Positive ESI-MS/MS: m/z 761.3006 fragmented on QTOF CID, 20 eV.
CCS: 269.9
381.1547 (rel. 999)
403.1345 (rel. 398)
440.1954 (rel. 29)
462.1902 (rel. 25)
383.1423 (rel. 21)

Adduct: [2M+H]+
Formula: C18H19F3N4O2
Precursor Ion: C36H39F6N8O4+
